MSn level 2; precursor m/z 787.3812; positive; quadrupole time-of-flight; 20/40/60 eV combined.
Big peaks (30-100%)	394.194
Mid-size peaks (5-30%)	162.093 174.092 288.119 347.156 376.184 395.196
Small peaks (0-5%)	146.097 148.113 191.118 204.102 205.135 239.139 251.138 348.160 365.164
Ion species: [2M+H]+
Molecular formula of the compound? C20H25F2N3O3
Determine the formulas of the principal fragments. 394.194 C20H26F2N3O3+, 347.156 C19H21F2N2O2+, 288.119 C17H16F2NO+, 204.102 C12H14NO2+, 174.092 C11H12NO+
Structure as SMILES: c1ccc(F)c(F)c1CNC(=O)C12CC(CNC(C)=O)(C1)OC21CCNCC1
